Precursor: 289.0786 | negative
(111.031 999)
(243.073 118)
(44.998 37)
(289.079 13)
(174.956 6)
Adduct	[M+HCOO]-
Formula	C8H12N4O5
Smiles	NC(=O)c1ncn(C2OC(CO)C(O)C2O)n1
Name	ribavirin
Main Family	Trichocomaceae
Instrument	Orbitrap ID-X
Collision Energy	15% (normalized)
